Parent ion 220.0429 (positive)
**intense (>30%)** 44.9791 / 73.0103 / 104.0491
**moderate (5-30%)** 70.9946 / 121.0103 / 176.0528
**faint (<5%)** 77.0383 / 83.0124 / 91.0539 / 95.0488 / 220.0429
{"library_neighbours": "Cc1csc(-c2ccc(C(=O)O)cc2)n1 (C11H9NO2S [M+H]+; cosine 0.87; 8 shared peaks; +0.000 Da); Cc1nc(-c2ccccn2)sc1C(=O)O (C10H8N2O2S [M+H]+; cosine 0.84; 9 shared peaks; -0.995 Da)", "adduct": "[M+H]+", "neutral_mass": "219.0354", "formula": "C11H9NO2S", "diagnostic_ions": "77.0383 = phenyl", "smiles": "Cc1nc(-c2ccccc2)sc1C(=O)O", "instrument": "Orbitrap ID-X", "collision_energy": "NCE 60"}
